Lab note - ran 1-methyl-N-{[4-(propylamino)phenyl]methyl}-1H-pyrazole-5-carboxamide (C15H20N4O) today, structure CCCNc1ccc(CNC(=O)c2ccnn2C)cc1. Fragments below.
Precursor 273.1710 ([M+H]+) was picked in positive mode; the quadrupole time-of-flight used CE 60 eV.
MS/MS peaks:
intense (over 30%): 106.066 [C7H8N+]
moderate (5 to 30%): 77.040 [C6H5+], 79.055 [C6H7+], 83.061 [C4H7N2+], 94.066 [C6H8N+], 109.040 [C5H5N2O+], 119.074 [C8H9N+], 148.113 [C10H14N+]
faint (up to 5%): 90.046 [C7H6+], 91.054 [C7H7+], 121.076 [C7H9N2+], 126.067 [C5H8N3O+]
